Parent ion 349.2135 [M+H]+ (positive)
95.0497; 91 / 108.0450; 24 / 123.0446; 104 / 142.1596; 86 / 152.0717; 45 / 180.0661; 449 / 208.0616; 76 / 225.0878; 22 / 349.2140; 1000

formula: C19H28N2O4
fragments: 208.0616 C10H10NO4+, 180.0661 C9H10NO3+, 152.0717 C8H10NO2+, 142.1596 C9H20N+, 123.0446 C7H7O2+, 95.0497 C6H7O+
smiles: O=C(CN1C(=O)C2C3CCC(O3)C2C1=O)NCC1CCCCCCC1
instrument: Bruker timsTOF Pro 2
collision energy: stepped 20/40/60 eV
